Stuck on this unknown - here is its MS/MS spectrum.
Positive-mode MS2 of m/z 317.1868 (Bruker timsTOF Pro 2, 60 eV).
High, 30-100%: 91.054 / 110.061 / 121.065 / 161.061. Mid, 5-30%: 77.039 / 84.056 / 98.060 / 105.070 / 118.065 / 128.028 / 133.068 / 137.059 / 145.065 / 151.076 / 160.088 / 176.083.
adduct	[M+H]+
formula	C18H24N2O3
smiles	COc1ccc(OC)c(C2CCCN2Cc2nc(C)c(C)o2)c1
